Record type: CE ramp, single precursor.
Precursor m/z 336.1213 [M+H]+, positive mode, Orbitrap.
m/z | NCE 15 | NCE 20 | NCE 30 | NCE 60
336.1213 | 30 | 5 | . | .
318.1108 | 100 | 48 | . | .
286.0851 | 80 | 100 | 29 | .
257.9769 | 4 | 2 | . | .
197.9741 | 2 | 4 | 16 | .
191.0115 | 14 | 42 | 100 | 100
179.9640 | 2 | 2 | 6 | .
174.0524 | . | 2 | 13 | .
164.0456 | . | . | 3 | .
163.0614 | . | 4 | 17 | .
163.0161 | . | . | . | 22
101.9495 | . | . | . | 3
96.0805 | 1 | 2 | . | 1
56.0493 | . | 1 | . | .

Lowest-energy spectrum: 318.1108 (C15H16F4NO2+) on top. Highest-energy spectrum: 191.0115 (C8H3F4O+) on top.
Formula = C15H17F4NO3
Smiles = COCC1(O)CCN(C(=O)c2cc(C(F)(F)F)ccc2F)CC1
Name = 1-[2-fluoro-5-(trifluoromethyl)benzoyl]-4-(methoxymethyl)piperidin-4-ol
